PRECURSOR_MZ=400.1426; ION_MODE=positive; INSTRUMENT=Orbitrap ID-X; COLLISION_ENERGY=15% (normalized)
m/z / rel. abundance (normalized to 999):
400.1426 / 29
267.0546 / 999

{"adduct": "[M+H]+", "neutral_mass": "399.1365", "formula": "C19H21N5O3S", "fragments": "267.0546 C10H11N4O3S+", "groups": "amide; thioether; benzene ring; imidazole; pyrimidine", "smiles": "Cn1c(=O)c2nc(SCC(=O)N3CCCc4ccccc43)n(C)c2n(C)c1=O"}
